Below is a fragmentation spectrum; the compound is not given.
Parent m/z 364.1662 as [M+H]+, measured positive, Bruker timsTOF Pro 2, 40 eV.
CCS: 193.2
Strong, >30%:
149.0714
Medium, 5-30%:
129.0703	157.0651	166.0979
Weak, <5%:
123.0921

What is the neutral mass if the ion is [M+H]+? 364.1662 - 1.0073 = 363.1589 Da.
69 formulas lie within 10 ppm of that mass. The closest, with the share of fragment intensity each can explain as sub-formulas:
C14H21N9OS -0.1 ppm, 100%
C21H21N3O3 +1.7 ppm, 100%
C19H18FN7 -5.1 ppm, 100%
No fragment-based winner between C21H21N3O3 and C19H18FN7; C21H21N3O3 is assigned (+1.7 ppm, RDBE 13).
Main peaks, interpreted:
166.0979 C8H12N3O+, loss of C13H10O2
149.0714 C8H9N2O+, loss of C13H13NO2
129.0703 C10H9+, loss of C11H13N3O3
123.0921 C7H11N2+, loss of C14H11NO3
Taken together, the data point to C(CC(=O)O)(NC(=O)c1cnn2c1CCCC2)c1ccc2ccccc2c1 (C21H21N3O3).
